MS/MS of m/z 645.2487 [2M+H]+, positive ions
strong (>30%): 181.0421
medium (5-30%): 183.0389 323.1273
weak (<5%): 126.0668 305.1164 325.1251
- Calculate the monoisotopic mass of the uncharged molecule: 322.1197
- Chemical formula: C15H19ClN4O2
- Functional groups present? amide, benzene ring, aryl chloride
- Report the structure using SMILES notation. CC(C)c1ccc(C(=O)NCCCc2nc(=O)[nH][nH]2)cc1Cl
- MS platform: Bruker timsTOF Pro 2
- Collision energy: 60 eV
- CCS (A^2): 249.2
